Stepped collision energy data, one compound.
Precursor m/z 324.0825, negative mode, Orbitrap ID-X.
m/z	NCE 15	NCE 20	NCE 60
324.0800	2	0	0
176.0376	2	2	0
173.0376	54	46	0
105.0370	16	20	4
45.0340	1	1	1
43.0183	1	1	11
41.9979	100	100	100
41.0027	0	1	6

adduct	[M-H]-
formula	C14H16FN3O3S
smiles	CCOCCSc1nnc(CNC(=O)c2ccc(F)cc2)o1
